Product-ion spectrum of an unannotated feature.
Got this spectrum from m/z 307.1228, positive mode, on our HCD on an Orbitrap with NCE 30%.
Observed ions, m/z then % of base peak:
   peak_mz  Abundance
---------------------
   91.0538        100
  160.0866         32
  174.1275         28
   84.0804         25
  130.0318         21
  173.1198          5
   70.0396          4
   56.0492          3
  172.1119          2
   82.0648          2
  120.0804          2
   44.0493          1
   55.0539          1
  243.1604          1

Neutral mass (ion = [M+H]+): 307.1228 - 1.0073 = 306.1155 Da.
At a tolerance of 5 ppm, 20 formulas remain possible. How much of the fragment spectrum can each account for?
C12H12F2N8 +0.7 ppm, 76%
C14H18N4O2S +1.6 ppm, 100%
C11H19FN4O3S -2.2 ppm, 86%
C9H13F3N8O -3.0 ppm, 78%
C12H23N2O3PS -3.8 ppm, 82%
best_formula=C14H18N4O2S ppm_error=+1.6 rdbe=8
Fragment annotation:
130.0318 C5H8NOS+, loss of C9H11N3O
91.0538 C7H7+, loss of C7H12N4O2S; benzyl/tropylium
84.0804 C5H10N+, loss of C9H9N3O2S; tetrahydropyridinium (piperidine type)
70.0396 C2H4N3+, loss of C12H15NO2S
With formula C14H18N4O2S, the structure that explains the spectrum is O=S(=O)(Cc1ccccc1)N1CCC(n2ccnn2)CC1.
